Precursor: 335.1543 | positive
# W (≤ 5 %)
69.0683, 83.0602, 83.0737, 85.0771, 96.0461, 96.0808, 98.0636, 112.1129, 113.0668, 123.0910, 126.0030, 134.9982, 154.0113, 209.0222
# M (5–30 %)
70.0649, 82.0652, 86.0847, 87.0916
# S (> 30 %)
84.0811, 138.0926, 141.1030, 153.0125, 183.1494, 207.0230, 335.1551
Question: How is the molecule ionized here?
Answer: [M+H]+
Question: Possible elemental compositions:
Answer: C9H22N10S2 (0.0 ppm), C12H25ClF2N2O4 (-0.2 ppm), C16H22N4O2S (+2.0 ppm), C14H27N2O3PS (-2.9 ppm), C18H23ClN2O2 (+6.6 ppm); 53 CHNOPSFCl formulas within 10 ppm
Question: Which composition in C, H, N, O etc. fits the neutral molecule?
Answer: C16H22N4O2S
Question: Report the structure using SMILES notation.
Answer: CC1CN(C(=O)CCn2cnc3sccc3c2=O)CC1N(C)C
Question: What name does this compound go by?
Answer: 3-{3-[3-(dimethylamino)-4-methylpyrrolidin-1-yl]-3-oxopropyl}-3H,4H-thieno[2,3-d]pyrimidin-4-one
Question: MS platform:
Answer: Bruker timsTOF Pro 2
Question: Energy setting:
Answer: stepped 20/40/60 eV
Question: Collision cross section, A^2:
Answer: 171.4
